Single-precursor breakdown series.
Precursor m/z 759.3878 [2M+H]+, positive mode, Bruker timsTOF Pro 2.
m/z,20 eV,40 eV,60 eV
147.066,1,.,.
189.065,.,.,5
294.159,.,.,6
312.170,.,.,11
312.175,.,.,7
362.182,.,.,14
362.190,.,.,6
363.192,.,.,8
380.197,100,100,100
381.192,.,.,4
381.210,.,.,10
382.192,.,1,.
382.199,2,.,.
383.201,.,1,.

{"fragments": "380.197 C22H26N3O3+; 312.170 C18H22N3O2+", "formula": "C22H25N3O3", "smiles": "O=C(Nc1cc(C(=O)N2CCC(c3ccccc3)C(CO)C2)ccn1)C1CC1"}
